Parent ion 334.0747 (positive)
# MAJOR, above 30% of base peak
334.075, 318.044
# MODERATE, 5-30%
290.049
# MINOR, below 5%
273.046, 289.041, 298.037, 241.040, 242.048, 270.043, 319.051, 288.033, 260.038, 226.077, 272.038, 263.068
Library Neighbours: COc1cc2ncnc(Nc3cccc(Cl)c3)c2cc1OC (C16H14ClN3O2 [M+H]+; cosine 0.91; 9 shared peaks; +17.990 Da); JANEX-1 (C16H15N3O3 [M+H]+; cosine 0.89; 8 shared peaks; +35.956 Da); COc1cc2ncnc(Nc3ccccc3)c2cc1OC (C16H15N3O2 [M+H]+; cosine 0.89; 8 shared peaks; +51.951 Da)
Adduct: [M+H]+
Candidate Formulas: C13H17Cl2F4N (0.0 ppm), C9H21ClN3O4PS (-1.4 ppm), C16H13ClFN3O2 (-1.8 ppm), C11H13ClF5N3O (+2.1 ppm); 39 CHNOPSFCl formulas within 5 ppm
Formula: C16H13ClFN3O2
Fragments: 318.044 C15H10ClFN3O2+, 290.049 C14H10ClFN3O+
Rdbe: 11
Smiles: COc1cc2ncnc(Nc3ccc(Cl)cc3F)c2cc1OC
Instrument: Orbitrap ID-X
Collision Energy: stepped or merged NCE 20/60
